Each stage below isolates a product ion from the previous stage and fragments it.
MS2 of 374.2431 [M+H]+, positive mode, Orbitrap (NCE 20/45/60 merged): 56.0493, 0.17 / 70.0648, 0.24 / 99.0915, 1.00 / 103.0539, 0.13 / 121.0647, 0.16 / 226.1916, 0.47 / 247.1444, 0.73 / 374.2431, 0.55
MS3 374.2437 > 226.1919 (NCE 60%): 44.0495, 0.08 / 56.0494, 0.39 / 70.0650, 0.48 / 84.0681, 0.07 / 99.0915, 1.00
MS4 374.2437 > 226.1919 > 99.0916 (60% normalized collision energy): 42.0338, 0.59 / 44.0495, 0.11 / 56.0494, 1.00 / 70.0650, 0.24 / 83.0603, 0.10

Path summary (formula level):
C21H32N3O3+ -(C9H8O2)-> C12H24N3O+ -(C7H13NO)-> C5H11N2+
{"formula": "C21H31N3O3", "smiles": "O=C(CN1CCN(C(=O)C(O)Cc2ccccc2)CC1)N1CCCCCC1"}
